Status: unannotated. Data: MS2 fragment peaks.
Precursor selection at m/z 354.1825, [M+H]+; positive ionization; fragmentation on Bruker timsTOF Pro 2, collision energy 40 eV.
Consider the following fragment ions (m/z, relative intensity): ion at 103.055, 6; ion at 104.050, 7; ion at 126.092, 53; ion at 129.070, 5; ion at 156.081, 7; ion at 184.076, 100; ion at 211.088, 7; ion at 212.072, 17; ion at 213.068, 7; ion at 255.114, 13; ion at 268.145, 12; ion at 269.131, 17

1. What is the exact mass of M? 353.1739
2. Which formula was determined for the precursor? C20H24N3O3+
3. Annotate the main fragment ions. 269.131 C16H17N2O2+; 255.114 C15H15N2O2+; 212.072 C13H10NO2+; 184.076 C12H10NO+; 126.092 C7H12NO+
4. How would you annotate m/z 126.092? C7H12NO+
5. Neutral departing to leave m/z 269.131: C4H7NO
6. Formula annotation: C20H23N3O3
7. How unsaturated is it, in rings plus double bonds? 11
8. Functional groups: amide; lactam; benzene ring; piperazine
9. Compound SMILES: n1c(-c2ccccc2)oc(C2CC2)c1C(=O)N1CCN(C)C(=O)C1(C)C
